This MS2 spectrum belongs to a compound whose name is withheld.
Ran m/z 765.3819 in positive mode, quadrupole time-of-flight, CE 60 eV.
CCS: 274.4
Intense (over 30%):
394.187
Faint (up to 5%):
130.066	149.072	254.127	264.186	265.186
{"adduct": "[2M+Na]+", "formula": "C19H25N5O3", "smiles": "CN(C)c1ccc(C(=O)N2CCCCC2c2nnc(C3CCCO3)o2)cn1"}
